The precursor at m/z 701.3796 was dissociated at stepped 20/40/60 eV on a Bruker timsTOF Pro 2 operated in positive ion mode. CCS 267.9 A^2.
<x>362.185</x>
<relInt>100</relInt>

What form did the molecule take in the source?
[2M+Na]+
Assigned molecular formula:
C20H25N3O2
Formula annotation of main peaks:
362.185 C20H25N3NaO2+
